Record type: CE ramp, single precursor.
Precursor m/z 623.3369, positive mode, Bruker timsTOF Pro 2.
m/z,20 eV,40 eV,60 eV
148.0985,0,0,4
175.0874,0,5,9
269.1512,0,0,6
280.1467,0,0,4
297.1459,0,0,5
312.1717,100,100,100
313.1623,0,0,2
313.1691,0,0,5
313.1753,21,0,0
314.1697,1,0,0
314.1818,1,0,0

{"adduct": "[2M+H]+", "fragments": "312.1717 C18H22N3O2+", "formula": "C18H21N3O2", "smiles": "COc1cccc(C)c1NC(=O)c1ccc(N2CCCC2)nc1"}
